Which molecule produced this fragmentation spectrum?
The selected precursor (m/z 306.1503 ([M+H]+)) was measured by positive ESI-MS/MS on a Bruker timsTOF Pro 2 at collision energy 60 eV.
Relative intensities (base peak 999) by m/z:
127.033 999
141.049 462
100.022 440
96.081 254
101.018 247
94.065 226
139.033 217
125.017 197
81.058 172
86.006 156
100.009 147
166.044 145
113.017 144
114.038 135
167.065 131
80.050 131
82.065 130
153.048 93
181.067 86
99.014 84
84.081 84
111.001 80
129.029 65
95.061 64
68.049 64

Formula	C13H19N7S
Rdbe	8
Smiles	CC1CN(Cc2nnnn2C2CC2)CCN1c1nccs1
Name	4-[(1-cyclopropyl-1H-1,2,3,4-tetrazol-5-yl)methyl]-2-methyl-1-(1,3-thiazol-2-yl)piperazine
